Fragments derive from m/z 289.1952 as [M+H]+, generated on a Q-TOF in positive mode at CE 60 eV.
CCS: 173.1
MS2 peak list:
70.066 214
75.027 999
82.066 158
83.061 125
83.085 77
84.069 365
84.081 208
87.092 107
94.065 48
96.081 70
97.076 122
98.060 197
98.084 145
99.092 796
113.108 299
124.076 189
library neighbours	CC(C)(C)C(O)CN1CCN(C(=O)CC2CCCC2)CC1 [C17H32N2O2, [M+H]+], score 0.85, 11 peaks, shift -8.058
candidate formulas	C14H28N2O2S (+2.7 ppm), C16H26F2O2 (-7.5 ppm), C16H29ClO2 (+8.0 ppm), C15H29O3P (+8.6 ppm); 9 CHNOPSFCl formulas within 10 ppm
formula	C14H28N2O2S
precursor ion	C14H29N2O2S+
groups	amide, alcohol, tertiary amine, thioether, piperazine
smiles	CSCCC(=O)N1CCN(CC(O)C(C)(C)C)CC1
